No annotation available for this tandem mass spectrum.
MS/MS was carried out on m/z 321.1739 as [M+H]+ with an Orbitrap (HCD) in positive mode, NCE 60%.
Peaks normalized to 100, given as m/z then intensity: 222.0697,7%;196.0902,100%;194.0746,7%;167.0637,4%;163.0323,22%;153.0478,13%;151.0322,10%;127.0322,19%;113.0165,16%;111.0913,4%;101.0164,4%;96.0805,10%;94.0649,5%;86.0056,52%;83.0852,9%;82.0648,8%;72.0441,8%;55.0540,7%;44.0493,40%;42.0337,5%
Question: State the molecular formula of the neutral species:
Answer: C16H24N4OS
Question: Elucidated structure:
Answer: O=C(NC1CCCCC1)N1CC2CN(c3nccs3)CC2C1
